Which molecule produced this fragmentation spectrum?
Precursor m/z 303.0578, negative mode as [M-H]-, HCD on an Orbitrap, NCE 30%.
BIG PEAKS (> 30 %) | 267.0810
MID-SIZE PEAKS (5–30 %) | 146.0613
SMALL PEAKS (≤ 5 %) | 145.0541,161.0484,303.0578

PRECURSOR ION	C12H16ClN2O3S-
FRAGMENTS	267.0810 C12H15N2O3S-, 146.0613 C9H8NO-
NEUTRAL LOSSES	ClH (hydrogen chloride) to 267.0810
FORMULA	C12H17ClN2O3S
SMILES	O=C(Nc1ccc(S(=O)(=O)NC(C)C)cc1)C(C)Cl
